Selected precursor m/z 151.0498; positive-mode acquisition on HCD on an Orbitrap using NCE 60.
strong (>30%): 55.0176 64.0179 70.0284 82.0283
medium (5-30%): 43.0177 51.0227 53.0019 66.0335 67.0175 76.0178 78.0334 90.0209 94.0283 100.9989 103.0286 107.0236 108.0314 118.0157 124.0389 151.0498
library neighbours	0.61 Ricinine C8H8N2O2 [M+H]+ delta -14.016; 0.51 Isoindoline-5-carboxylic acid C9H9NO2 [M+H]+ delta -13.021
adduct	[M+H]+
candidate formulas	C7H6N2O2 (-2.7 ppm)
formula	C7H6N2O2
fragments	82.0283 C4H4NO+, 66.0335 C4H4N+, 64.0179 C4H2N+
class	Organoheterocyclic compounds > Pyridines and derivatives
np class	Alkaloids > Nicotinic acid alkaloids > Pyridine alkaloids
groups	methoxy, nitrile, pyridine
smiles	COc1cc[nH]c(=O)c1C#N
name	3-Pyridinecarbonitrile, 1,2-dihydro-4-methoxy-2-oxo-
